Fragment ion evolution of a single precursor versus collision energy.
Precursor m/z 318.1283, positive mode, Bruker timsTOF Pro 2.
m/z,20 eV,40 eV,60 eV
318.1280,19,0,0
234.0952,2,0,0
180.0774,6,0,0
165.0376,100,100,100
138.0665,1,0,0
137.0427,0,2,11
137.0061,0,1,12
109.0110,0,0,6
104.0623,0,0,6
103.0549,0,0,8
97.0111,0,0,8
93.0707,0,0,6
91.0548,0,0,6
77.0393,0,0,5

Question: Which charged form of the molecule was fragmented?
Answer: [M+H]+
Question: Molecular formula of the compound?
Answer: C16H19N3O2S
Question: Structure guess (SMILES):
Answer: Cc1nc(C2CCCN2C(=O)c2cc3c(s2)CCCC3)no1
